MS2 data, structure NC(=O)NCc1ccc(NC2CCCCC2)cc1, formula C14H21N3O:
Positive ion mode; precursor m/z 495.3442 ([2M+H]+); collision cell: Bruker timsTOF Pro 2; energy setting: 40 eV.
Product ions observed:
strong [30-100%]	94.0651,106.0665,166.0999,188.1435
medium [5-30%]	37.0079,202.0417
Ion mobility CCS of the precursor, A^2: 225.0
